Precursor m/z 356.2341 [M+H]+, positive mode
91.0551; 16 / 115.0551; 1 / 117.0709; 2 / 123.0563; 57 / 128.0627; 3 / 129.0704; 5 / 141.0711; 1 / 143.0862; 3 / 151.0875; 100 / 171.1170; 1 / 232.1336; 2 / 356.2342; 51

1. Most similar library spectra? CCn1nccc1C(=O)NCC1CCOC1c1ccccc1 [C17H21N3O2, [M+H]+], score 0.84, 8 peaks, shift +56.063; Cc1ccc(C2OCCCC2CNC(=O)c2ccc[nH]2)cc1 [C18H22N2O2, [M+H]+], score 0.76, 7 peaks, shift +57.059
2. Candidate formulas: C21H29N3O2 (+2.4 ppm), C11H27F2N9O2 (+3.5 ppm), C10H29N9O5 (-6.6 ppm); 31 CHNOPSFCl formulas within 10 ppm
3. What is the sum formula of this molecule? C21H29N3O2
4. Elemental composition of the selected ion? C21H30N3O2+
5. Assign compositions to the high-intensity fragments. 151.0875 C8H11N2O+; 143.0862 C11H11+; 129.0704 C10H9+; 123.0563 C6H7N2O+; 91.0551 C7H7+
6. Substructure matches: amide; alcohol; benzene ring; piperidine; pyrazole
7. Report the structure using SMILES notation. c1(C(=O)N2CCC(CO)(Cc3ccccc3)CC2)c(C)nn(CC)c1C
8. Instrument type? Bruker timsTOF Pro 2
9. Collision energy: 20/40/60 eV combined
10. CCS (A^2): 189.1
